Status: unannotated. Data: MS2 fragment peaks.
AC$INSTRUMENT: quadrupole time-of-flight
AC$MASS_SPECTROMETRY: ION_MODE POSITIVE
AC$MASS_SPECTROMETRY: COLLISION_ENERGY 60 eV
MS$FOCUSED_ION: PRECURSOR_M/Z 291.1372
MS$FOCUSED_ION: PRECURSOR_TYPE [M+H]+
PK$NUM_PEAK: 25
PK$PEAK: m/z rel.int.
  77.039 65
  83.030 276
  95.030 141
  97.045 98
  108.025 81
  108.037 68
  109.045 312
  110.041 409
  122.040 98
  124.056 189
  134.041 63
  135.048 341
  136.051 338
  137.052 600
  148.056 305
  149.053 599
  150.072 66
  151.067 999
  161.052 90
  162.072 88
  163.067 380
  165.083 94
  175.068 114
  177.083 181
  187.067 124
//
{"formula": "C13H15FN6O", "groups": "amide; aniline nitrogen; benzene ring; aryl fluoride", "smiles": "CN1CCCN(C(=O)Cn2cnnn2)c2ccc(F)cc21"}
